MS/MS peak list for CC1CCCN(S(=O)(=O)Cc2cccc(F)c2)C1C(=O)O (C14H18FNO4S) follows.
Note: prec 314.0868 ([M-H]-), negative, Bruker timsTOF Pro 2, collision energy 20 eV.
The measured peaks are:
[314.086, 1.00] C14H17FNO4S-; [142.087, 0.62] C7H12NO2-; [173.008, 0.39] C7H6FO2S-; [109.046, 0.19] C7H6F-; [270.096, 0.11] C13H17FNO2S-; [153.036, 0.08]
